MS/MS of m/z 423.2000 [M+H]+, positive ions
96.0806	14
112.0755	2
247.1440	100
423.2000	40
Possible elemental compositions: C21H25F3N4O2 (-0.6 ppm), C18H34F4O2S2 (-2.2 ppm), C18H26N6O6 (+3.2 ppm), C13H33Cl2FN8S (+4.1 ppm); 68 CHNOPSFCl formulas within 5 ppm
Composition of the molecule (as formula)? C21H25F3N4O2
In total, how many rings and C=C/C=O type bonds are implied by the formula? 10
Which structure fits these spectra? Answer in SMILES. COc1ccccc1NC(=O)CN1CCCC(N(C)c2ncccc2C(F)(F)F)C1
Instrument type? Orbitrap ID-X
CE: NCE 20%
